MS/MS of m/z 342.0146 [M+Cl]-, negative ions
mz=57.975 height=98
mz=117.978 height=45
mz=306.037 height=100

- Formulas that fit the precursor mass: C12H13Cl2F2N3 (-0.8 ppm), C13H13N3O2S2 (+0.9 ppm), C6H10F4N5O3P (-1.8 ppm), C9H9F3N5O2P (+2.0 ppm); 36 CHNOPSFCl formulas within 5 ppm
- Elemental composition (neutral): C13H13N3O2S2
- Losses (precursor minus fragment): ClH (hydrogen chloride) to 306.037
- Compound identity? 3-[2-(4,5-dihydro-1,3-thiazol-2-ylsulfanyl)ethyl]-2,4(1H,3H)-quinazolinedione
- Proposed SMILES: O=c1[nH]c2ccccc2c(=O)n1CCSC1=NCCS1
- Which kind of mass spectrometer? Orbitrap ID-X
- Collision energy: 20% (normalized)
